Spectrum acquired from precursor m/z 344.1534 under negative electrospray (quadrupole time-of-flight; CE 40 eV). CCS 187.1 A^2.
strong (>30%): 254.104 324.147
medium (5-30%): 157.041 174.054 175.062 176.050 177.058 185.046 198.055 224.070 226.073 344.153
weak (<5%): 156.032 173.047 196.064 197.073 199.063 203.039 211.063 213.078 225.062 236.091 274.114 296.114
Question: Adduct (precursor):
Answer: [M-H]-
Question: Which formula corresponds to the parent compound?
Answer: C17H20FN5O2
Question: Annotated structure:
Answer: CCCC(=O)N1CCCC1C(=O)Nc1ccc(-c2nc[nH]n2)cc1F
